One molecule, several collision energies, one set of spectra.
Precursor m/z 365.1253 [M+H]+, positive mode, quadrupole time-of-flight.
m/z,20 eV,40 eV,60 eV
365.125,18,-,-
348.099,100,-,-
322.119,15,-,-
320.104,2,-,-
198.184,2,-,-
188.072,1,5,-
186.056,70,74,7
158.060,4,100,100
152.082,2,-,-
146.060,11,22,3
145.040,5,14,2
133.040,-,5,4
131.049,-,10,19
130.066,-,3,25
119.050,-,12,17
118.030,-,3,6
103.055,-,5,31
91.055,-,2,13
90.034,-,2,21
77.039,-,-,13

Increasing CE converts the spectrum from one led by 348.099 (C19H14N3O4+) to one led by 158.060 (C10H8NO+).
- What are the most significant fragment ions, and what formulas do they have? 348.099 C19H14N3O4+; 322.119 C18H16N3O3+; 186.056 C11H8NO2+; 158.060 C10H8NO+; 146.060 C9H8NO+; 145.040 C8H5N2O+; 130.066 C9H8N+; 119.050 C8H7O+
- State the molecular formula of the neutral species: C19H16N4O4
- Which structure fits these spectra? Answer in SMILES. NC(=O)Nc1cccc(NC(=O)c2cc(-c3ccc4c(c3)CCO4)no2)c1
